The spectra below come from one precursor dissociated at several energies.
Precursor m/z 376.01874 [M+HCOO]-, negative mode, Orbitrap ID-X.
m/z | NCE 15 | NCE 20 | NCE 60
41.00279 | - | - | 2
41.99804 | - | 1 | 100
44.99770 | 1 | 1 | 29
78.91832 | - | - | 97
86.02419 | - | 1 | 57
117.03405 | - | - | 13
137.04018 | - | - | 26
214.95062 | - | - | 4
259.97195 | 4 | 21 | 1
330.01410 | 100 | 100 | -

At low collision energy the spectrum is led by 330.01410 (C13H14BrFNO3-); at high energy, 41.99804 (CNO-) takes over.
Peak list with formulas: 330.01410 C13H14BrFNO3-, 259.97195 C12H7BrNO-, 117.03405 C8H5O-, 86.02419 C3H4NO2-, 78.91832 Br-, 41.99804 CNO-
Elemental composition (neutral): C13H15BrFNO3
Putative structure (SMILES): CC(O)(C(=O)NC1CC(O)C1)c1ccc(F)c(Br)c1
